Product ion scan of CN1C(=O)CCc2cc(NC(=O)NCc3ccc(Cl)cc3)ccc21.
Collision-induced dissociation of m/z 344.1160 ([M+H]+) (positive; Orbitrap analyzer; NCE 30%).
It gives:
intense, >30%: m/z 125.0151, 203.0813
moderate, 5-30%: m/z 177.1021, 219.1001, 344.1153
faint, <5%: m/z 88.0756, 176.0944
